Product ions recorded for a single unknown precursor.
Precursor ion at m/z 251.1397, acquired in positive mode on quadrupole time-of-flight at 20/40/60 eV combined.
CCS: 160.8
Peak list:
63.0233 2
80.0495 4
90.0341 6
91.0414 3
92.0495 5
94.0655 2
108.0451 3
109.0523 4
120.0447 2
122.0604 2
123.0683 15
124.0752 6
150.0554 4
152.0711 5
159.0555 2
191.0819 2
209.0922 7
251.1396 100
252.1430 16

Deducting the [M+H]+ adduct from the precursor gives 251.1397 - 1.0073 = 250.1324 Da.
We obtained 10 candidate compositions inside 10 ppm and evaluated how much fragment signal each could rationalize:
C13H18N2O3 +2.7 ppm, 67%
C11H20F2N2S +3.6 ppm, 14%
C8H19ClN6O +6.1 ppm, 40%
C7H19N6O2P +6.8 ppm, 61%
C11H15FN6 -7.2 ppm, 24%
Since C13H18N2O3 explains more fragment intensity than any rival, it was chosen (+2.7 ppm, RDBE 6).
Annotated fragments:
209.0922 C10H13N2O3+, loss of C3H6
152.0711 C8H10NO2+, loss of C5H9NO
123.0683 C7H9NO+, loss of C6H10NO2
109.0523 C6H7NO+, loss of C7H12NO2
92.0495 C6H6N+, loss of C7H13NO3
90.0341 C6H4N+, loss of C7H15NO3
80.0495 C5H6N+, loss of C8H13NO3
Proposed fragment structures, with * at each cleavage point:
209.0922 *C(O)CN(*)C(=O)c1cc(C)nc(OC)c1
152.0711 *C(=O)c1cc(C)nc(OC)c1
123.0683 *c1cc(C)nc(OC)c1
92.0495 *c1cc(*)nc(C)c1
Everything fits COc1cc(C(=O)N2CC(O)CC2C)cc(C)n1, a C13H18N2O3 molecule.
